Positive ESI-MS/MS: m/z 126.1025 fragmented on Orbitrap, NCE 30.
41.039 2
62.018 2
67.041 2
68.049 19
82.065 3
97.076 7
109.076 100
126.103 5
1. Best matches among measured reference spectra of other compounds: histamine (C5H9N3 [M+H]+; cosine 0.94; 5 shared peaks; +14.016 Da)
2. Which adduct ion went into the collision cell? [M+H]+
3. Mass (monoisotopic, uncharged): 125.0953
4. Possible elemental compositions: C6H11N3 (-0.6 ppm)
5. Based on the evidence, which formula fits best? C6H11N3
6. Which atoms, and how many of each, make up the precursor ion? C6H12N3+
7. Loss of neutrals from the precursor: H3N (ammonia) to 109.076
8. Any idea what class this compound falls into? Amines
9. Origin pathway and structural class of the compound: Alkaloids > Histidine alkaloids > Imidazole alkaloids
10. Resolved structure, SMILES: n1(C)cnc(CCN)c1
11. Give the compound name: 1-Methylhistamine
12. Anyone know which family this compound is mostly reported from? Hominidae
